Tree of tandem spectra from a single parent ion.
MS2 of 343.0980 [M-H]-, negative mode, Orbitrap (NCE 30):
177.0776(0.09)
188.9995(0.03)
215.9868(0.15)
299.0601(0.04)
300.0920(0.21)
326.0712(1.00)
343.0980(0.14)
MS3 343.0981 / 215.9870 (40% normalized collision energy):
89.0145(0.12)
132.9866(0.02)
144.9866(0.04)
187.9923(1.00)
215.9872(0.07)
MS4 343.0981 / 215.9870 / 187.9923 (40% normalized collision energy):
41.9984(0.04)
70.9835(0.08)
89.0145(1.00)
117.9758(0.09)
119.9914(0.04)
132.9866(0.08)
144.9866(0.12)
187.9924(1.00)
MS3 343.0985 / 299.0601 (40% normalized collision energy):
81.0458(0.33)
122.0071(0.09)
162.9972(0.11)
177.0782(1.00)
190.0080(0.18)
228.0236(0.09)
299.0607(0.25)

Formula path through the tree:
C15H15N6O2S-, minus C6H13N3 gives C9H2N3O2S-, minus CO gives C8H2N3OS-
C15H15N6O2S-, minus CH4N2 gives C14H11N4O2S-
{"formula": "C15H16N6O2S", "name": "N-[4-(5-carbamoyl-1H-pyrrol-3-yl)-1,3-thiazol-2-yl]-1-ethyl-3-methyl-1H-pyrazole-5-carboxamide", "smiles": "CCn1nc(C)cc1C(=O)Nc1nc(-c2c[nH]c(C(N)=O)c2)cs1"}
